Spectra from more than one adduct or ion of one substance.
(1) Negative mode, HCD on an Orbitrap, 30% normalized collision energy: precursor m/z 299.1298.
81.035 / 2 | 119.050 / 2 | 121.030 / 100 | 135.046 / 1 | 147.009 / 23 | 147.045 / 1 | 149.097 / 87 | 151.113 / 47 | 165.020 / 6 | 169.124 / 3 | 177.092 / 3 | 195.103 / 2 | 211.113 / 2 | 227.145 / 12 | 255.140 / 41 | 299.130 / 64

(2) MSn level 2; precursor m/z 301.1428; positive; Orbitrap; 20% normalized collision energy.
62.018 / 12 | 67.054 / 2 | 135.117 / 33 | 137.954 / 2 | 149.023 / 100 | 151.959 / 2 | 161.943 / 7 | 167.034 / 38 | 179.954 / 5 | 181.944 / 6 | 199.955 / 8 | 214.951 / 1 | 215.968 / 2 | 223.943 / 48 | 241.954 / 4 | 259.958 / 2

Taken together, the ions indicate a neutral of 300.1371 from 299.1298 as [M-H]-, 300.1355 from 301.1428 as [M+H]+.
Formula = C18H20O4
Fragments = from the [M-H]- precursor, 255.140 C17H19O2-; 151.113 C10H15O-; 149.097 C10H13O-; 147.009 C8H3O3-; 121.030 C7H5O2-
Smiles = O=C(O)c1ccccc1C(=O)OC1CC2CC1C1CCCC21
